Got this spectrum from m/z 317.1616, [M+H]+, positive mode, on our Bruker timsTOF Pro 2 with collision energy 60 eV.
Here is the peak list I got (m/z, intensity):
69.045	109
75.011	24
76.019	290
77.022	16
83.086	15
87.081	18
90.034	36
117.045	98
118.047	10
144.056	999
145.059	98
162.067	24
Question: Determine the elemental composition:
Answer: C16H20N4O3
Question: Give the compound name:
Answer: 3,4-dimethyl-3-{[4-(1H-pyrazol-1-yl)pyridin-2-yl]formamido}pentanoic acid
Question: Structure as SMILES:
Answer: CC(C)C(C)(CC(=O)O)NC(=O)c1cc(-n2cccn2)ccn1
